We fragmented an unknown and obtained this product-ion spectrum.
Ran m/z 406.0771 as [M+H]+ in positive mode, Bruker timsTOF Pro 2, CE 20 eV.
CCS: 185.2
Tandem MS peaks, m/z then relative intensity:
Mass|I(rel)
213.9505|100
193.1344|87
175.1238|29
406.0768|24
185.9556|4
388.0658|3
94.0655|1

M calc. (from [M+H]+): 406.0771 - 1.0073 = 405.0698 Da
The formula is C18H20BrN3O3 (+2.5 ppm, RDBE 10).
So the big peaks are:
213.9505 C7H5BrNO2+, loss of C11H16N2O
193.1344 C11H17N2O+, loss of C7H4BrNO2
185.9556 C6H5BrNO+, loss of C12H16N2O2
175.1238 C11H15N2+, loss of C7H6BrNO3
Here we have 5-bromo-1-(2-{4-hydroxy-4-[(pyridin-4-yl)methyl]piperidin-1-yl}-2-oxoethyl)-1,2-dihydropyridin-2-one, C18H20BrN3O3, whose SMILES is O=C(Cn1cc(Br)ccc1=O)N1CCC(O)(Cc2ccncc2)CC1.
